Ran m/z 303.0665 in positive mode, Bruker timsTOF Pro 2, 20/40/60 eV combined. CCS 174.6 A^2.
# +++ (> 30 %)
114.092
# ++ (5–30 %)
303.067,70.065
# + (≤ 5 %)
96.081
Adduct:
[M+H]+
Composition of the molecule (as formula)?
C13H16Cl2N2O2
Parent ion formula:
C13H17Cl2N2O2+
Can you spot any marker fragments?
70.065 = pyrrolinium (proline/pyrrolidine immonium)
Predicted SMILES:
O=C(Nc1cc(Cl)cc(Cl)c1)C1CCCN1CCO
